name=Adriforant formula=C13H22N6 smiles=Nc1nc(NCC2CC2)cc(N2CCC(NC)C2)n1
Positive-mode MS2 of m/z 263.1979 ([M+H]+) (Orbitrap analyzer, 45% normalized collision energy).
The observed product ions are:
55.0543 99 <C4H7+>; 178.1090 100 <C8H12N5+>; 190.1090 47 <C9H12N5+>; 192.1246 33 <C9H14N5+>; 204.1248 51 <C10H14N5+>; 209.1513 63 <C9H17N6+>; 232.1562 83 <C12H18N5+>; 263.1983 67 <C13H23N6+>
